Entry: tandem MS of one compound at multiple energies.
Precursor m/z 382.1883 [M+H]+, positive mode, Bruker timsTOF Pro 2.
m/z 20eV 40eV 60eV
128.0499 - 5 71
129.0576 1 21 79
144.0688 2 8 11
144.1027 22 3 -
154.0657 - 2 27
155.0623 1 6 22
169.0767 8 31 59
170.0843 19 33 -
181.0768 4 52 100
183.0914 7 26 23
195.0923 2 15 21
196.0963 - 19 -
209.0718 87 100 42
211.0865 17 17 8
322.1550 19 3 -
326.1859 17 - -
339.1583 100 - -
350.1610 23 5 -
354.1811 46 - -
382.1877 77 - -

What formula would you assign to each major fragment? 350.1610 C19H20N5O2+; 144.1027 C7H14NO2+; 129.0576 C9H7N+; 128.0499 C9H6N+. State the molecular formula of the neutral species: C20H23N5O3. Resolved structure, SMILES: COCC1CC(OC)CN1C(=O)c1nnn(-c2cccc3cccnc23)c1C. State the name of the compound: 8-{4-[(2S,4S)-4-methoxy-2-(methoxymethyl)pyrrolidine-1-carbonyl]-5-methyl-1H-1,2,3-triazol-1-yl}quinoline.
